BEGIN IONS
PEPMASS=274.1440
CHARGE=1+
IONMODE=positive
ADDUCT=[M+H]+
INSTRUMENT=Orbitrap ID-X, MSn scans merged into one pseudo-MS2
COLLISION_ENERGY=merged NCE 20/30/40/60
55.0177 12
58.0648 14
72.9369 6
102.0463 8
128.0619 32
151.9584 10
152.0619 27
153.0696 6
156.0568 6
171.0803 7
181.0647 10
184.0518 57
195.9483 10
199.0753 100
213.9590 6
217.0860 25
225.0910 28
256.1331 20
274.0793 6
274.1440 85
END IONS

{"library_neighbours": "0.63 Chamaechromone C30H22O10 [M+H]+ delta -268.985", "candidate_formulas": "C8H21ClFN5O2 (-0.2 ppm), C7H21FN5O3P (+0.4 ppm), C16H19NO3 (+0.8 ppm), C11H20ClN5O (+4.0 ppm), C10H20N5O2P (+4.6 ppm); 9 CHNOPSFCl formulas within 5 ppm", "formula": "C16H19NO3", "fragments": "199.0753 C13H11O2+; 184.0518 C12H8O2+; 128.0619 C10H8+", "rdbe": "8", "class": "Amaryllidaceae alkaloids", "name": "Sanguinine", "smiles": "CN1CCC23C=CC(O)CC2Oc2c(O)ccc(c23)C1", "reported_from": "Lycoris sanguinea, Lycoris squamigera, among others"}
